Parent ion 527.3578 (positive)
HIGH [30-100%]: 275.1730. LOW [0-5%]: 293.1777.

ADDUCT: [2M+Na]+
FORMULA: C14H24N2O2
FRAGMENTS: 275.1730 C14H24N2NaO2+
INSTRUMENT: Bruker timsTOF Pro 2
COLLISION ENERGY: stepped 20/40/60 eV
CCS: 249.1
